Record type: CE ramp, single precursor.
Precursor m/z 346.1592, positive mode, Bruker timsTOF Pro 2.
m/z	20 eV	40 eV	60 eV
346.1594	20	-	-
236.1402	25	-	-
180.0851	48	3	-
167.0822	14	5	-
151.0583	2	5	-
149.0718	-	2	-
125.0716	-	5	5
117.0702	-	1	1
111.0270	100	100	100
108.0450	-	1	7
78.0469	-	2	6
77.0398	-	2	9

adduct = [M+H]+
fragments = 236.1402 C12H18N3O2+, 180.0851 C10H14NS+, 167.0822 C8H11N2O2+, 111.0270 C6H7S+
formula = C18H23N3O2S
smiles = CC(=O)NCc1cc(OC2CCN(Cc3ccc(C)s3)C2)ccn1
